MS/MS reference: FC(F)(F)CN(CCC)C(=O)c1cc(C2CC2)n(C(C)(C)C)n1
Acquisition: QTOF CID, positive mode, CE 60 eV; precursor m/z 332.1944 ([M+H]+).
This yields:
77.0391	782
79.0185	23	C5H3O+
79.0546	29
80.0499	61	C5H6N+
81.0451	21
135.0556	999	C7H7N2O+
Collision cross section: 177.6
